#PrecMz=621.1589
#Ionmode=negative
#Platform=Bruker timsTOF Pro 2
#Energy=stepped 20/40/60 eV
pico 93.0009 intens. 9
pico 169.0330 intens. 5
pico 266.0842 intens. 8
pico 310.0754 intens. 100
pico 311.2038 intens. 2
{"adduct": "[2M-H]-", "neutral_mass": "311.0827", "formula": "C14H17NO5S", "fragments": "310.0754 C14H16NO5S-; 266.0842 C13H16NO3S-; 169.0330 C8H9O2S-; 93.0009 C2H5O2S-", "rdbe": "7", "smiles": "CCS(=O)(=O)c1cccc(C(=O)NC2CC(C(=O)O)C2)c1"}
